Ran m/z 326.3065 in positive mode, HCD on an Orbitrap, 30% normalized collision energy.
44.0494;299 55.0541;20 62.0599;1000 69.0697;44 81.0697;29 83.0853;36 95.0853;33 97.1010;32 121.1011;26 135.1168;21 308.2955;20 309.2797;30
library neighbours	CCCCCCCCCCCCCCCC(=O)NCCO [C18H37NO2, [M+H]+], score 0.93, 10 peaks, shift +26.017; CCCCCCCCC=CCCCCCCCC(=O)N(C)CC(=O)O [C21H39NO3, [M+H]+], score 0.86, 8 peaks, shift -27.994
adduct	[M+H]+
neutral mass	325.2981
candidate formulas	C20H39NO2 (+3.5 ppm)
formula	C20H39NO2
smiles	C(CCCCCC=CCCCCCCCC)CC(=O)NCCO
name	n-oleoylethanolamine
